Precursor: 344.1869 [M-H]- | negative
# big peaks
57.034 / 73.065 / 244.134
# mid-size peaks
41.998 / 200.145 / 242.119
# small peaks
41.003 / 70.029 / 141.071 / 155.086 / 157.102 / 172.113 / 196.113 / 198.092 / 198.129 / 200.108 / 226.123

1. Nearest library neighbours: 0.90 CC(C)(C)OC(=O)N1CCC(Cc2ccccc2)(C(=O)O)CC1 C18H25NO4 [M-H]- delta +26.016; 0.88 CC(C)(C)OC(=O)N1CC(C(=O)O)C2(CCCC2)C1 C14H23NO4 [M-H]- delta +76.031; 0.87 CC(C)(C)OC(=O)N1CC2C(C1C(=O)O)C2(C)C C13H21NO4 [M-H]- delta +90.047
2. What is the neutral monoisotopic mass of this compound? 345.1940
3. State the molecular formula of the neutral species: C20H27NO4
4. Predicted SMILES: CC(C)(C)OC(=O)N1CCC2(CC1)CC(CC(=O)O)c1ccccc12
5. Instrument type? Orbitrap ID-X
6. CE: NCE 60%
